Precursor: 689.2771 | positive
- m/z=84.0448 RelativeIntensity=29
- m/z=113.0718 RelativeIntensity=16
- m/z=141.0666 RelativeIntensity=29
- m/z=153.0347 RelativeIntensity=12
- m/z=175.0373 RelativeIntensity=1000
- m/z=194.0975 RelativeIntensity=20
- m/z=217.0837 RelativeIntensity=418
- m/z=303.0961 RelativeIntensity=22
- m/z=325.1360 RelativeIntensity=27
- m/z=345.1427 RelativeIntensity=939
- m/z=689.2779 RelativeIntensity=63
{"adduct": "[2M+H]+", "formula": "C16H19F3N2O3", "fragments": "217.0837 C11H12F3O+", "smiles": "CC(C)Oc1ccc(CNC(=O)C2CCC(=O)N2)c(C(F)(F)F)c1", "instrument": "Bruker timsTOF Pro 2", "collision_energy": "stepped 20/40/60 eV", "ccs": "246.4"}
